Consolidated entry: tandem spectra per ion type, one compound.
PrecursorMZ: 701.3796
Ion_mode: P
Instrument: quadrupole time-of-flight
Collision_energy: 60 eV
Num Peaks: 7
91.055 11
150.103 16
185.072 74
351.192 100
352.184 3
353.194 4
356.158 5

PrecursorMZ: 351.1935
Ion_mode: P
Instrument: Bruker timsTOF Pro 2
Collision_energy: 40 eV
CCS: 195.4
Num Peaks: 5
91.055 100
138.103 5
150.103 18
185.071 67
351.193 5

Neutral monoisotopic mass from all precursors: 350.1862 from 701.3796 as [2M+H]+; 350.1862 from 351.1935 as [M+H]+.
Question: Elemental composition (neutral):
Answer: C19H22N6O
Question: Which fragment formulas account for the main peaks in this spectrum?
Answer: from the [2M+H]+ precursor, 351.192 C19H23N6O+, 185.072 C11H9N2O+, 150.103 C8H12N3+, 91.055 C7H7+
Question: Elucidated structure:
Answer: O=C(NCc1nnc2n1CCCCC2)c1cnn(Cc2ccccc2)c1
